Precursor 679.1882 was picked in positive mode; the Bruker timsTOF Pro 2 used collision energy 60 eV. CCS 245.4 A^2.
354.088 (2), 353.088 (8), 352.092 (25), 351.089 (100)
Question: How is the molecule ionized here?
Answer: [2M+Na]+
Question: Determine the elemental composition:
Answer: C16H16N4O2S
